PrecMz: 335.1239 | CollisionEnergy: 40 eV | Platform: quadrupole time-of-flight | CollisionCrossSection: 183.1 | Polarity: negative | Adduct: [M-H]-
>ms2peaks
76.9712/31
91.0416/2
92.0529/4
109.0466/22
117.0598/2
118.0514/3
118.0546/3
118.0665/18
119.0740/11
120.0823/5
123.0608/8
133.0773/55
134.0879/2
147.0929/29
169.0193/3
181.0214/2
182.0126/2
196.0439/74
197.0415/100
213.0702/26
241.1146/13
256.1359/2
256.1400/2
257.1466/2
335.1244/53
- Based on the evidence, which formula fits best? C17H21FN2O2S
- What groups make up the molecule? secondary amine; aniline nitrogen; sulfonamide; benzene ring; aryl fluoride
- What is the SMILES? Cc1cc(F)ccc1CNC(C)c1cccc(NS(C)(=O)=O)c1
